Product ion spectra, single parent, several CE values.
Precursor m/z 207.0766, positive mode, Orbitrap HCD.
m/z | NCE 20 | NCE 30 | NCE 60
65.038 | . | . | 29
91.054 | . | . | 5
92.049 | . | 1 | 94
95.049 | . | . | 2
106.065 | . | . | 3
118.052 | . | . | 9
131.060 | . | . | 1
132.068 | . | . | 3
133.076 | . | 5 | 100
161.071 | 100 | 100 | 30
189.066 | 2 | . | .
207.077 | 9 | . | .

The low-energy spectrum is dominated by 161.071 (C9H9N2O+), the high-energy spectrum by 133.076 (C8H9N2+).
Adduct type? [M+H]+
MS2 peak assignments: 161.071 C9H9N2O+, 133.076 C8H9N2+
Anyone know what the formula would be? C10H10N2O3
Putative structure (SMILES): Cn1c(=O)n(CC(=O)O)c2ccccc21
